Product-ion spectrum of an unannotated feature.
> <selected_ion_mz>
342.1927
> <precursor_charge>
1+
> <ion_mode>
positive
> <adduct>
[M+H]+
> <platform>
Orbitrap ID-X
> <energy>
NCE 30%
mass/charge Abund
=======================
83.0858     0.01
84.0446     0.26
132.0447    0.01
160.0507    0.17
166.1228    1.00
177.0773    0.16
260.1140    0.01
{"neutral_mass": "341.1852", "precursor_ion": "C18H24N5O2+", "fragments": "177.0773 C8H9N4O+, 166.1228 C10H16NO+, 160.0507 C8H6N3O+, 84.0446 C4H6NO+", "formula": "C18H23N5O2", "rdbe": "10", "groups": "amide, lactam, benzene ring", "smiles": "Cn1nnc2cc(C(=O)NC3CC(=O)N(C4CCCCC4)C3)ccc21"}
